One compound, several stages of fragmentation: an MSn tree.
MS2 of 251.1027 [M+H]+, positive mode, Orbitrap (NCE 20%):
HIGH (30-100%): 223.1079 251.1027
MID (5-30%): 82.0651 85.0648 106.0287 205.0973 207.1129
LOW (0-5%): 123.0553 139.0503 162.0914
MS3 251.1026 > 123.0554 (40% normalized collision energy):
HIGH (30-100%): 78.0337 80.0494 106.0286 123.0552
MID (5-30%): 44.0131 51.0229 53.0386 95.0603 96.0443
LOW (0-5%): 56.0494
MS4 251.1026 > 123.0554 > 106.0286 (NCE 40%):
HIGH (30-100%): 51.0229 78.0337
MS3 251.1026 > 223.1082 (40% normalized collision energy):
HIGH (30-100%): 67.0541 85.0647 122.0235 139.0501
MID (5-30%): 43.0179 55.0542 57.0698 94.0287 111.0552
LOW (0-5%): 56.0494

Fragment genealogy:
C12H15N2O4+ -(C6H8O3)-> C6H7N2O+ -(H3N)-> C6H4NO+
C12H15N2O4+ -(CO)-> C11H15N2O3+
formula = C12H14N2O4
smiles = O=C(NCC1CCCO1)c1ccnc(C(=O)O)c1
